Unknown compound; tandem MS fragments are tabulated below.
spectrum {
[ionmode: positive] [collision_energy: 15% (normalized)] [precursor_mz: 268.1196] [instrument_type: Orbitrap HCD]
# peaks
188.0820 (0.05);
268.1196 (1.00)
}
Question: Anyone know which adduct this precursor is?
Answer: [M+H]+
Question: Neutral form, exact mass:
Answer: 267.1120
Question: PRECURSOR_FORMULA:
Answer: C14H14N5O+
Question: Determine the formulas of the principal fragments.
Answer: 188.0820 C10H10N3O+
Question: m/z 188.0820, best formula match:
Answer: C10H10N3O+
Question: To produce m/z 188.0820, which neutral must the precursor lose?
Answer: C4H4N2
Question: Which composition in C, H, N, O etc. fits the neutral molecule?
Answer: C14H13N5O
Question: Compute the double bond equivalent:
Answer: 11
Question: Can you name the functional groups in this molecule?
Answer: amide; benzene ring; imidazole
Question: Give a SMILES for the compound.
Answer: CCn1c(NC(=O)c2cnccn2)nc2ccccc21
